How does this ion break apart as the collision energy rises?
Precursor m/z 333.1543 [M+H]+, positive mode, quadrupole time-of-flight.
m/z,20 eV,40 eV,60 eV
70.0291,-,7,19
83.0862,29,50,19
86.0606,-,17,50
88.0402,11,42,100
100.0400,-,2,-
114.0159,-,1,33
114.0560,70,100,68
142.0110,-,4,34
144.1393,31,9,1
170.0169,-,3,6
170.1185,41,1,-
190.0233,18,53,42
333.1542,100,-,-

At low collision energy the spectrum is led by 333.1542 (C14H20F3N4O2+); at high energy, 88.0402 (C3H6NO2+) takes over.
Formula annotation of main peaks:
190.0233 C6H3F3N3O+; 170.1185 C9H16NO2+; 144.1393 C8H18NO+; 114.0560 C5H8NO2+; 88.0402 C3H6NO2+; 86.0606 C4H8NO+; 83.0862 C6H11+; 70.0291 C3H4NO+
Candidate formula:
C14H19F3N4O2
SMILES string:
CC(C)CC1COCCN1C(=O)Nc1ccc(C(F)(F)F)nn1
